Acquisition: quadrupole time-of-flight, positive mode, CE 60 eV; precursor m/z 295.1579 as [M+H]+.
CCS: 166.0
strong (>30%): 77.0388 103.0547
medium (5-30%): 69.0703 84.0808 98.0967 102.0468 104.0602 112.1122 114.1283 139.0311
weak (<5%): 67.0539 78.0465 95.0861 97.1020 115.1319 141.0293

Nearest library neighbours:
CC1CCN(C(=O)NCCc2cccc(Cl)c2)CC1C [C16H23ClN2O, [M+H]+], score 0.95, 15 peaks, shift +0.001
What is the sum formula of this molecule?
C16H23ClN2O
Q: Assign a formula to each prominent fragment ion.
114.1283 C7H16N+, 103.0547 C8H7+, 77.0388 C6H5+
Informative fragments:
84.0808 = tetrahydropyridinium (piperidine type); 77.0388 = phenyl
Top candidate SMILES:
CC1CCN(C(=O)NCCc2cccc(Cl)c2)C(C)C1
Structure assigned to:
rac-(2R,4R)-N-[2-(3-chlorophenyl)ethyl]-2,4-dimethylpiperidine-1-carboxamide
